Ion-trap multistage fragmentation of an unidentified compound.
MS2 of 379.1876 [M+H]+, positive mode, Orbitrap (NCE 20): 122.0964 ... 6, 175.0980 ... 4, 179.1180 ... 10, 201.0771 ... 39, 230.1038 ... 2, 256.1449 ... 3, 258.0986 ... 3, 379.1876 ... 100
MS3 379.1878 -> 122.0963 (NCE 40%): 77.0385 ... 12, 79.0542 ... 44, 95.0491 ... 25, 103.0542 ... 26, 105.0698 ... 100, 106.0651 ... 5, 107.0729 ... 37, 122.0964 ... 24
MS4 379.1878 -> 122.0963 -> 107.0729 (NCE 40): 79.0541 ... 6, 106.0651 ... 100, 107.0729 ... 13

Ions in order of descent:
C20H23N6O2+ -(C12H11N5O2)-> C8H12N+ -(CH3)-> C7H9N+
1. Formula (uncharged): C20H22N6O2
2. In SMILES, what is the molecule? Cc1cccc(C)c1NC(=O)CNC(=O)NCc1ccnc(-n2ccnc2)c1
